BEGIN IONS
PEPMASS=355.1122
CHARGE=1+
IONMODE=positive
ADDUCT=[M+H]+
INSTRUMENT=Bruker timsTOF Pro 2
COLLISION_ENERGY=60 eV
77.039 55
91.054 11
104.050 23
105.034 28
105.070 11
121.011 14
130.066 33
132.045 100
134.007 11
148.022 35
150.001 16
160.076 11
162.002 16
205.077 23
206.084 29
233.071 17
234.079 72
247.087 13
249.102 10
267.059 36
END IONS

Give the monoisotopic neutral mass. 354.1038
Assign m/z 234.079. C15H10N2O+
Detected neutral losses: C4H8O2 (C4H8O2) to 267.059
Give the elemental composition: C19H18N2O3S
Rings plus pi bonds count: 12
Which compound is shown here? methyl 2-{[3-(2,3-dimethylphenyl)-4-oxo-3,4-dihydroquinazolin-2-yl]sulfanyl}acetate
Deduced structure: COC(=O)CSc1nc2ccccc2c(=O)n1-c1cccc(C)c1C
